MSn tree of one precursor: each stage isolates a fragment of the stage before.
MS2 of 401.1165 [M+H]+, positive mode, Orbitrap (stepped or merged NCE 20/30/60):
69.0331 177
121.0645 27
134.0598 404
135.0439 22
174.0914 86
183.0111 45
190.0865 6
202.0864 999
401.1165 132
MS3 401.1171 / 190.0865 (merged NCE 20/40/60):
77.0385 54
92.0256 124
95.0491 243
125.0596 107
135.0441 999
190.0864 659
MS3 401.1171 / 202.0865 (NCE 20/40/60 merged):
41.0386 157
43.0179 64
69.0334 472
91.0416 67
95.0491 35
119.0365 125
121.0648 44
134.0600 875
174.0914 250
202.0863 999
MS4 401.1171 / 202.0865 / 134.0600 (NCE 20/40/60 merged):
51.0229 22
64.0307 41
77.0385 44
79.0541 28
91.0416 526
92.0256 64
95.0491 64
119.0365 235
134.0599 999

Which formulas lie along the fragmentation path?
C20H21N2O5S+, minus C9H9NO3S gives C11H12NO2+
C20H21N2O5S+, minus C8H9NO3S gives C12H12NO2+, minus C4H4O gives C8H8NO+
Determine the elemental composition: C20H20N2O5S. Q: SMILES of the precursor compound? COc1ccc(-c2nc(CCNC(=O)c3cccc(S(C)(=O)=O)c3)co2)cc1.
